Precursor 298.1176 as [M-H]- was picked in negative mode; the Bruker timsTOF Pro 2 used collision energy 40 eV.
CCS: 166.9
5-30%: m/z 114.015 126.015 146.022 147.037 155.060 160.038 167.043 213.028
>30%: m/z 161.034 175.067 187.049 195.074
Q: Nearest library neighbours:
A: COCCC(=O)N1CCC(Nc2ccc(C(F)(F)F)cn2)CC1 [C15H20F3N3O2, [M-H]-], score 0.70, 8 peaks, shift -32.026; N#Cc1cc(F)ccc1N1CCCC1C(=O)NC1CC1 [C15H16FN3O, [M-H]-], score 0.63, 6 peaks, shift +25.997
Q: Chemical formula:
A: C14H16F3N3O
Q: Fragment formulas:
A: 195.074 C10H9F2N2-, 187.049 C8H6F3N2-, 175.067 C10H8FN2-, 167.043 C8H5F2N2-, 161.034 C6H4F3N2-
Q: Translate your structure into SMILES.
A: O=C(NC1CC1)C1CCCN1c1ccc(C(F)(F)F)cn1
